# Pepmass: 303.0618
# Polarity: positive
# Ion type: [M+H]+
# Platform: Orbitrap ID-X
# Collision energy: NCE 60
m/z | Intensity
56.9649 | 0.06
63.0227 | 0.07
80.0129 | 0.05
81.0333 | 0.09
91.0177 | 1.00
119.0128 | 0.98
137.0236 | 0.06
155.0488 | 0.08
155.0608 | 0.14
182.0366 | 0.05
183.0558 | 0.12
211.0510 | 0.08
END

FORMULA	C14H10N2O6
CLASS	Azobenzenes
GROUPS	carboxylic acid; phenol; benzene ring
SMILES	O=C(O)c1cc(N=Nc2ccc(O)c(C(=O)O)c2)ccc1O
NAME	Olsalazine
